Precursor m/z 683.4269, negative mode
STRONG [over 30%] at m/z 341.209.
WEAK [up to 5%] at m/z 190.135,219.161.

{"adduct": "[2M-H]-", "formula": "C18H26N6O", "smiles": "c1(C2CN(C(=O)c3n[nH]c(C)c3C)CC2C2CC2)nc(C(C)C)n[nH]1", "instrument": "Bruker timsTOF Pro 2", "collision_energy": "20/40/60 eV combined", "ccs": "269.1"}
